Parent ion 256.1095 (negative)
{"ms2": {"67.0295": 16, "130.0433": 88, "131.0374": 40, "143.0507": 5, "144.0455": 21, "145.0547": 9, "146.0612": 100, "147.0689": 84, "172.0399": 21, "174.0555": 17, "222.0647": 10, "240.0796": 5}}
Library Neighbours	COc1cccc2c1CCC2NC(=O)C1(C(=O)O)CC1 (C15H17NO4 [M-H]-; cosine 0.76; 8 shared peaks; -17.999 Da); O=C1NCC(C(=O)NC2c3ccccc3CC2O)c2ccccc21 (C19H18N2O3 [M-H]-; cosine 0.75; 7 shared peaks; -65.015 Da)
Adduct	[M-H]-
Candidate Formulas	C14H15N3O2 (+1.4 ppm), C9H18F3N3S (-2.2 ppm), C7H20FN5S2 (+9.2 ppm); 17 CHNOPSFCl formulas within 10 ppm
Formula	C14H15N3O2
Precursor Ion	C14H14N3O2-
Fragments	172.0399 C10H6NO2-, 147.0689 C9H9NO-, 146.0612 C9H8NO-, 144.0455 C9H6NO-, 131.0374 C8H5NO-
Smiles	O(C)c1ccc2c(c1NC(=O)c1cc[nH]n1)CCC2
Name	N-(5-methoxy-2,3-dihydro-1H-inden-4-yl)-1H-pyrazole-3-carboxamide
Instrument	Bruker timsTOF Pro 2
Collision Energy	60 eV
Ccs	161.2
